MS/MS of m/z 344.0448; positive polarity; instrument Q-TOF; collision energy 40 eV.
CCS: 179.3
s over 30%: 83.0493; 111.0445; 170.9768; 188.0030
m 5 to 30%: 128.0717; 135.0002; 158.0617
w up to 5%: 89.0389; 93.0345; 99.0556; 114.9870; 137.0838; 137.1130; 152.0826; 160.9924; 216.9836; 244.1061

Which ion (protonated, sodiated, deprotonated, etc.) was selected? [M+H]+. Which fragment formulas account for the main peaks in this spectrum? 188.0030 C8H8Cl2N+; 170.9768 C8H5Cl2+; 128.0717 C6H10NO2+; 111.0445 C6H7O2+; 83.0493 C5H7O+. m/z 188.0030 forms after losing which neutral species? C7H8O4. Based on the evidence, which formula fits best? C15H15Cl2NO4. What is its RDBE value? 8. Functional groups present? carboxylic acid, amide, benzene ring, aryl chloride. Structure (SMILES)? c1cc(C(C)(NC(=O)C2C3COCC32)C(=O)O)cc(Cl)c1Cl.
